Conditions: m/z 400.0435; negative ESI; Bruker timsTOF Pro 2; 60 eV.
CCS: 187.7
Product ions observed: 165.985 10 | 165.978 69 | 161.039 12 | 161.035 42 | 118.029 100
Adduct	[M-H]-
Formula	C18H15N3O4S2
Smiles	O=C(O)CCNC(=O)c1ccc(NC(=O)c2cnc(-c3ccsc3)s2)cc1
